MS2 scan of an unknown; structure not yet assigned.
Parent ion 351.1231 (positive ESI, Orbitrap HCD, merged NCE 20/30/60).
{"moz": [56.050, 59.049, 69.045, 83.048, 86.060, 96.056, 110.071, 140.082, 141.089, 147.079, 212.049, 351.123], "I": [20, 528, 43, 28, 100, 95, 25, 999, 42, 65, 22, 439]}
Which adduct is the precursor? [M+H]+. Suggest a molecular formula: C14H18N6O3S. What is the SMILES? COCCn1cc(NS(=O)(=O)c2cnc3c(c2)c(C)nn3C)cn1.
